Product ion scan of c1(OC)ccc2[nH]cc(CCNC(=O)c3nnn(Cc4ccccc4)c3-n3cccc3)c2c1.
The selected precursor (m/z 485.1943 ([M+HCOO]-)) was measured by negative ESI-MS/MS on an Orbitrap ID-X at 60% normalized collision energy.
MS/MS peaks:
HIGH, over 30%: 44.9979 66.0347 [C4H4N-]
MID, 5 to 30%: 41.9982 [CNO-] 128.0506 [C9H6N-] 160.0517 [C8H6N3O-] 171.0565 [C10H7N2O-] 184.0642 [C11H8N2O-]
LOW, up to 5%: 65.9983 116.0507 [C8H6N-] 199.0880 [C12H11N2O-] 258.0801
